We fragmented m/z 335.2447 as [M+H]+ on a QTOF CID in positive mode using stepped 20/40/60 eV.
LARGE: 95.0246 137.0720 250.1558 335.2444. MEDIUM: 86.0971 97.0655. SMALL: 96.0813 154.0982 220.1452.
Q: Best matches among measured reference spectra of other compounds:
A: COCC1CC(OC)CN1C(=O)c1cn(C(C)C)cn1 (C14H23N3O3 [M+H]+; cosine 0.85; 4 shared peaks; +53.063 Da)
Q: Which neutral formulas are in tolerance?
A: C18H30N4O2 (+1.6 ppm), C16H35N2O3P (-3.3 ppm), C16H29F3N4 (+9.0 ppm); 14 CHNOPSFCl formulas within 10 ppm
Q: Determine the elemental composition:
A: C18H30N4O2
Q: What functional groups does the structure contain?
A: amide; tertiary amine; piperidine; pyrazole
Q: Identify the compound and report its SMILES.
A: CCCn1cc(C(=O)NCC2(N3CCCCC3)CCOCC2)cn1
